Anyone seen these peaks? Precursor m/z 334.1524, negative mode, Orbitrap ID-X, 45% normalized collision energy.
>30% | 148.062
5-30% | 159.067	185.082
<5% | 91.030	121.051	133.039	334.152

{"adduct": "[M-H]-", "neutral_mass": "335.1607", "formula": "C16H17N9", "smiles": "Cn1cnc2c(N3CCN(c4ncnc5cc[nH]c45)CC3)ncnc21"}
